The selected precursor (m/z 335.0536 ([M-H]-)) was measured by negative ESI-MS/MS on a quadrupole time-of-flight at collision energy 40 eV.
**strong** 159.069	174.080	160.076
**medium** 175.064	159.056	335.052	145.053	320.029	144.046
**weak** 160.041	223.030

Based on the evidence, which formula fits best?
C15H16N2O3S2
Report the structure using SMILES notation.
C(NS(=O)(=O)c1ccc2c(c1)C(C)(C)C(=O)N2)c1cccs1
